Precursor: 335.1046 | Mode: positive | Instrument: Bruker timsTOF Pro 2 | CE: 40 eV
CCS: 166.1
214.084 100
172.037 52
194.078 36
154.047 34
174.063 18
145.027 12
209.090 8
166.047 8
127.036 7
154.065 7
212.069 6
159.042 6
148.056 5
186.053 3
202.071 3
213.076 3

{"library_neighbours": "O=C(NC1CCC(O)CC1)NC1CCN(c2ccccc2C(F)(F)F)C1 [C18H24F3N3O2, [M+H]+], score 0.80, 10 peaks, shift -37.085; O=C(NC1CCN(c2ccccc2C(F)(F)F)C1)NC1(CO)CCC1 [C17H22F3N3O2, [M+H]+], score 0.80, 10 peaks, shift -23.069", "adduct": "[M+H]+", "formula": "C14H17F3N2O2S", "fragments": "214.084 C11H11F3N+; 194.078 C11H10F2N+; 172.037 C8H5F3N+; 154.047 C8H6F2N+; 145.027 C7H4F3+", "smiles": "O=S(=O)(NC1CCN(c2ccccc2C(F)(F)F)C1)C1CC1"}
